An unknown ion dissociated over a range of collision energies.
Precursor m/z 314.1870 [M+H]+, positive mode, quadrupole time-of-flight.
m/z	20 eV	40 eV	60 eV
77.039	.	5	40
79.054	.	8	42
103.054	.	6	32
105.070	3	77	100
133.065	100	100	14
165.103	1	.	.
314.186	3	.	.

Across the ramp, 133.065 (C9H9O+) is the base peak at the low end and 105.070 (C8H9+) at the high end.
FRAGMENTS: 133.065 C9H9O+; 105.070 C8H9+; 103.054 C8H7+; 77.039 C6H5+
FORMULA: C18H23N3O2
SMILES: Cc1cc(C)cc(C(=O)NC(c2nc(C3CC3)no2)C(C)C)c1
